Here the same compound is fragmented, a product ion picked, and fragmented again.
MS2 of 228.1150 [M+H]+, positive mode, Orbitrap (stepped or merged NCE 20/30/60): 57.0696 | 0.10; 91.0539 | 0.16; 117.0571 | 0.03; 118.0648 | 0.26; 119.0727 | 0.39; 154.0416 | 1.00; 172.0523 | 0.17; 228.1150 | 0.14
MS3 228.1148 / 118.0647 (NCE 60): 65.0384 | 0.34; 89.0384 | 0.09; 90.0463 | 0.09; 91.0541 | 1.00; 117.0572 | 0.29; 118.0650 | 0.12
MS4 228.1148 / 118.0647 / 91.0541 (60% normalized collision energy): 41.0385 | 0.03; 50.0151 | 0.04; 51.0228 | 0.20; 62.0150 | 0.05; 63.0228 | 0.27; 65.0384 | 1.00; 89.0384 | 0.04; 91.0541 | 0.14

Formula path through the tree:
C12H19ClNO+, minus C4H11ClO gives C8H8N+, minus CHN gives C7H7+
formula	C12H18ClNO
name	2-(tert-butylamino)-1-(2-chlorophenyl)ethanol
smiles	CC(C)(C)NCC(O)c1ccccc1Cl
